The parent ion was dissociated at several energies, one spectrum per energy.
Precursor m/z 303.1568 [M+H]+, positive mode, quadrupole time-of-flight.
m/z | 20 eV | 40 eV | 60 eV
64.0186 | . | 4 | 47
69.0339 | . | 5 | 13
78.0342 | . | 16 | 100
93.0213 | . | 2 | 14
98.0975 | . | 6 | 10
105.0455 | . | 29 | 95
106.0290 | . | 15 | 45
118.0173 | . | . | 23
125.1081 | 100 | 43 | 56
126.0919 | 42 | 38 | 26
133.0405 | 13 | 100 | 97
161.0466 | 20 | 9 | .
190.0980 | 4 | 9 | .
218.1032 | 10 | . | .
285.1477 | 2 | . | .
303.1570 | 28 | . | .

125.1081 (C7H13N2+) rules the low-energy spectrum, and 78.0342 (C5H4N+) rules the high-energy one.
- For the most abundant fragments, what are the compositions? 218.1032 C10H12N5O+, 161.0466 C7H5N4O+, 133.0405 C7H5N2O+, 126.0919 C7H12NO+, 125.1081 C7H13N2+, 106.0290 C6H4NO+, 105.0455 C6H5N2+, 98.0975 C6H12N+
- Molecular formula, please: C14H18N6O2
- Elucidated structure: CC(CN1CCCC1=O)NC(=O)c1cnc2c(c1)nnn2C
